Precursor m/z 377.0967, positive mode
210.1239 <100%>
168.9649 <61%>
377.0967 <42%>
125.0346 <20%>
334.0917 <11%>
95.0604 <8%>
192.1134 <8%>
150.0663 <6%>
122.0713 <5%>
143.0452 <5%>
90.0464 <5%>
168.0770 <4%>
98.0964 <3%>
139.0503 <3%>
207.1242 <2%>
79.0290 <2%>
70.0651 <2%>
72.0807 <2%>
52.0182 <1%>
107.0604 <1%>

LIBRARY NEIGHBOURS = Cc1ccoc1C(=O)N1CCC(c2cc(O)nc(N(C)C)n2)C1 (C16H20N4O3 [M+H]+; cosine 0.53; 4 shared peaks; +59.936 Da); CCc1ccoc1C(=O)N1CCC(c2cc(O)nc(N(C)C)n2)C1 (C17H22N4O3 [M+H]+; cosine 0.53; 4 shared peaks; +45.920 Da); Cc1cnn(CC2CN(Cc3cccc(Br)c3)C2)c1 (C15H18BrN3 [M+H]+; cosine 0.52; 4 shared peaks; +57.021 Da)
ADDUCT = [M+H]+
FORMULA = C17H21BrN4O
FRAGMENTS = 192.1134 C10H14N3O+, 168.9649 C7H6Br+, 95.0604 C5H7N2+
NAME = N-[(4-BROMOPHENYL)METHYL]-7-PROPYL-5H,6H,7H,8H-IMIDAZO[1,2-A]PYRAZINE-2-CARBOXAMIDE
SMILES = CCCN1CCn2cc(C(=O)NCc3ccc(Br)cc3)nc2C1
INSTRUMENT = Orbitrap ID-X
COLLISION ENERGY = merged NCE 20/30/60
